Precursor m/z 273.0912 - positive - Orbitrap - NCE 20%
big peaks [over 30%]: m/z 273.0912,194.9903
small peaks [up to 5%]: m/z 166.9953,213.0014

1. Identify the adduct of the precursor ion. [M+H]+
2. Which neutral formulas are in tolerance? C19H12O2 (+0.7 ppm), C11H22ClFS2 (+1.4 ppm), C9H10F2N6O2 (+2.2 ppm), C13H18Cl2N2 (-2.9 ppm), C10H21ClO4S (-3.6 ppm); 20 CHNOPSFCl formulas within 5 ppm
3. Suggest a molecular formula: C19H12O2
